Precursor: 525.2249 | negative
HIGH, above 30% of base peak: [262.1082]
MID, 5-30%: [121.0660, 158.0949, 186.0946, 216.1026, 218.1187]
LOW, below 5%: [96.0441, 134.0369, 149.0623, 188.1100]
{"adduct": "[2M-H]-", "neutral_mass": "263.1158", "formula": "C14H17NO4", "smiles": "COCc1ccc(C(=O)N2CCCC2C(=O)O)cc1", "name": "(2R)-1-[4-(methoxymethyl)benzoyl]pyrrolidine-2-carboxylic acid", "instrument": "Bruker timsTOF Pro 2", "collision_energy": "40 eV", "ccs": "221.8"}
